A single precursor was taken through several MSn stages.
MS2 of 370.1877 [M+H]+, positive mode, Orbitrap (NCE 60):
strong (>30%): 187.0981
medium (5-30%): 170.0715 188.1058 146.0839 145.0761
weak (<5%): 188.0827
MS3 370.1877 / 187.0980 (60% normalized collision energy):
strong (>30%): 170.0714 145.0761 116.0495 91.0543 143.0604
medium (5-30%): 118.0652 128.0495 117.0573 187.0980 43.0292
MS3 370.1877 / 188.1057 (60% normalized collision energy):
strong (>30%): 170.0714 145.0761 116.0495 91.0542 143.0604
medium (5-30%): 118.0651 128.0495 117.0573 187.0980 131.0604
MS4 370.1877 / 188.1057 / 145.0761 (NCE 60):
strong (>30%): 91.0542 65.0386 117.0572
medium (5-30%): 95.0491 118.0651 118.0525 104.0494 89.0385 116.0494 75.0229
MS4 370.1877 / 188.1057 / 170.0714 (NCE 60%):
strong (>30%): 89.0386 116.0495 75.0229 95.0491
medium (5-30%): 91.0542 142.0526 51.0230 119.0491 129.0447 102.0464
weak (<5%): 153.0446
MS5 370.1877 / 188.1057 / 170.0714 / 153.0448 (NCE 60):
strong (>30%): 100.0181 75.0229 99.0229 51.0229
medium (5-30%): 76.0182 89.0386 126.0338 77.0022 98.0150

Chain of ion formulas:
C19H24N5O3+, minus C9H13NO3 gives C10H11N4+
C19H24N5O3+, minus C9H12NO3 gives C10H12N4+, minus CH3N2 gives C9H9N2+
C19H24N5O3+, minus C9H12NO3 gives C10H12N4+, minus H4N gives C10H8N3+, minus H3N gives C10H5N2+
1. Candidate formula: C19H23N5O3
2. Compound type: Benzodiazines
3. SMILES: c1c(NCc2ccc3nc(N)nc(N)c3c2C)cc(OC)c(OC)c1OC
4. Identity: trimetrexate
